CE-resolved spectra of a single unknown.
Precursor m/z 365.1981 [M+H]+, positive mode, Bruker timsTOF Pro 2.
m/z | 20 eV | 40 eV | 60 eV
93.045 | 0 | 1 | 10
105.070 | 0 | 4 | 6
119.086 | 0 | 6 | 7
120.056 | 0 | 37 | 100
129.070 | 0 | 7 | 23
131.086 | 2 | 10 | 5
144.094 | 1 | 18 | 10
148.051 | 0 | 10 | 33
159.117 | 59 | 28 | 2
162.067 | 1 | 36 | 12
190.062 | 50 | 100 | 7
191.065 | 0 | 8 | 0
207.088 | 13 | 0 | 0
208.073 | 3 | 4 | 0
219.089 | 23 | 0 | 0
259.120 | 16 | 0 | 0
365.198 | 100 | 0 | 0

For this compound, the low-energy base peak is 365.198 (C21H25N4O2+) and the high-energy base peak is 120.056 (C6H6N3+).
1. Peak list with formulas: 259.120 C13H15N4O2+; 219.089 C10H11N4O2+; 207.088 C9H11N4O2+; 190.062 C9H8N3O2+; 162.067 C8H8N3O+; 159.117 C12H15+; 148.051 C7H6N3O+; 144.094 C11H12+
2. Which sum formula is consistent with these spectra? C21H24N4O2
3. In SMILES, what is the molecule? Cc1ccc(C)c(C2CCCN2C(=O)c2nc(-c3cnn(C)c3)oc2C)c1
